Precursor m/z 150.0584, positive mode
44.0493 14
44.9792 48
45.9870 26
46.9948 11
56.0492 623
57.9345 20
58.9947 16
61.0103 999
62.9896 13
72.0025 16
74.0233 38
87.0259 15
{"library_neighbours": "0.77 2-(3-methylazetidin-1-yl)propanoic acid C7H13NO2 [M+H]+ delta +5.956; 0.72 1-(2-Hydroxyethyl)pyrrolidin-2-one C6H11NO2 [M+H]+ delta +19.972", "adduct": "[M+H]+", "formula": "C5H11NO2S", "fragments": "61.0103 C2H5S+, 56.0492 C3H6N+, 44.9792 CHS+", "smiles": "CSCCC(N)C(=O)O", "name": "methionine", "reported_from": "Caenorhabditis elegans, Homo sapiens, Escherichia coli, Saccharomyces cerevisiae and 18 more", "instrument": "Orbitrap ID-X", "collision_energy": "NCE 60%"}
